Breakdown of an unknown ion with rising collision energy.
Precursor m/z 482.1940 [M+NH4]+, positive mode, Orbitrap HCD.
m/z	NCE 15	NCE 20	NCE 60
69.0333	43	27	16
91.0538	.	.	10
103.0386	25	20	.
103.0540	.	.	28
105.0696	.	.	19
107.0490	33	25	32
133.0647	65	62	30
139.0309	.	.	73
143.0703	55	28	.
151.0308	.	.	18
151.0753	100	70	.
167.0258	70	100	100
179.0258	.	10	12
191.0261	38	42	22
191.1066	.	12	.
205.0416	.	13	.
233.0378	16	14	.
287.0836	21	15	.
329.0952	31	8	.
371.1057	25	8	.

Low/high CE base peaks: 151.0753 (C9H11O2+) / 167.0258 (C9H8ClO+).
- Fragment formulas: 371.1057 C21H20ClO4+; 329.0952 C19H18ClO3+; 287.0836 C17H16ClO2+; 191.1066 C12H15O2+; 191.0261 C11H8ClO+; 179.0258 C10H8ClO+; 167.0258 C9H8ClO+; 151.0753 C9H11O2+
- Composition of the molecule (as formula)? C24H29ClO7
- Classification: Benzenoids / Benzene and substituted derivatives
- Structural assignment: c1cc(Cc2cc(C3OC(CO)C(O)C(O)C3O)ccc2Cl)ccc1OCCOC1CC1
- Compound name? Bexagliflozin
